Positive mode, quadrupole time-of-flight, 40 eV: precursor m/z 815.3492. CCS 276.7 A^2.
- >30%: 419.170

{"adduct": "[2M+Na]+", "neutral_mass": "396.1798", "formula": "C21H24N4O4"}
